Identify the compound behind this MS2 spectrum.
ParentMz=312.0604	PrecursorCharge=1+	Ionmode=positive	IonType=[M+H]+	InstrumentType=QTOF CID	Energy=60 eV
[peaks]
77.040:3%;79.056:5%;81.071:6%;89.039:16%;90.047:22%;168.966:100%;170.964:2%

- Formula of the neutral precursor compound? C14H18BrNO2
- Write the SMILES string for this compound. O=C(Cc1ccccc1Br)NCCC1CCCO1
